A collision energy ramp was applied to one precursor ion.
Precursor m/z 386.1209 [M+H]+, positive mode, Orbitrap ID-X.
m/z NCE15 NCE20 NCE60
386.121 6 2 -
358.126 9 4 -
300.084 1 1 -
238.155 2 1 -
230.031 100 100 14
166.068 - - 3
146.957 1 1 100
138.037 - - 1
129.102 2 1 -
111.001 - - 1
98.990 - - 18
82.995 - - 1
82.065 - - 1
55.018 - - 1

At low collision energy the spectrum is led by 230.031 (C9H12NO2S2+); at high energy, 146.957 (C4H3O2S2+) takes over.
Q: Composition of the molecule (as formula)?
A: C16H23N3O4S2
Q: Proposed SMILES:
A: CC1(C)C(=O)NCCN1C(=O)C1CCCCN1S(=O)(=O)c1cccs1
